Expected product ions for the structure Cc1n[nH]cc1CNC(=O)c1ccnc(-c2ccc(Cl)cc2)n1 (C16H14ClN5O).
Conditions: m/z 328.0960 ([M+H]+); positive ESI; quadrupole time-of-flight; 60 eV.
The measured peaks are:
{"mz_values": [68.0507, 83.0617, 95.0614, 102.0345, 111.0001, 129.0455, 138.0113, 138.0671, 155.0609, 162.0114, 189.0221, 191.0376], "intensity_values": [3, 3, 100, 4, 11, 4, 58, 9, 6, 46, 81, 6], "label": ["", "C4H7N2+", "C5H7N2+", "", "C6H4Cl+", "", "", "C6H8N3O+", "C10H7N2+", "", "C10H6ClN2+", "C10H8ClN2+"]}
